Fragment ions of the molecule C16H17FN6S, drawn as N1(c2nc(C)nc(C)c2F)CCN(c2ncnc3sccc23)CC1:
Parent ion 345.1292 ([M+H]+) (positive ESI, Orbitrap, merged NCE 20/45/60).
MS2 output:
# high, above 30% of base peak
345.1288 [C16H18FN6S+]; 204.0588 [C10H10N3S+]
# mid, 5-30%
178.0431 [C8H8N3S+]; 168.0930 [C8H11FN3+]; 135.0008 [C6H3N2S+]; 155.0599; 194.1086 [C10H13FN3+]
# low, below 5%
70.0647 [C4H8N+]; 300.0691; 145.0645; 141.0819; 151.0321; 189.0353; 109.0519; 275.0379; 176.0276 [C8H6N3S+]
